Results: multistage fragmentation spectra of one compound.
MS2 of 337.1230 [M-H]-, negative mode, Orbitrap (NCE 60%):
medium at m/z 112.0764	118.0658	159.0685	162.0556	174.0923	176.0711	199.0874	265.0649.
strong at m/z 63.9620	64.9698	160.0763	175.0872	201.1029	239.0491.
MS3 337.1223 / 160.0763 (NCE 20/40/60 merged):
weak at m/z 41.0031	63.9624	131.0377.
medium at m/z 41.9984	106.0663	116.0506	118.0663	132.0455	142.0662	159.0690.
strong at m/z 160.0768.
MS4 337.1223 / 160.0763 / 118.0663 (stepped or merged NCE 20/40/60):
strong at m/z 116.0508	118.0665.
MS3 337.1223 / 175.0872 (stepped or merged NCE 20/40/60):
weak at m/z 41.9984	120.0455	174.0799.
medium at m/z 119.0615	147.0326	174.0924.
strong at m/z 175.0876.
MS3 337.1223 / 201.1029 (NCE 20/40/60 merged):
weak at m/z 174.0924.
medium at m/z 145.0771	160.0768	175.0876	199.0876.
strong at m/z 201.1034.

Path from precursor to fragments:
C16H21N2O4S-, minus C6H11NO3S gives C10H10NO-, minus C2H2O gives C8H8N-
1. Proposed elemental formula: C16H22N2O4S
2. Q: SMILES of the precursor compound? O=C1CCCc2cc(S(=O)(=O)NC3CCC(O)CC3)ccc2N1
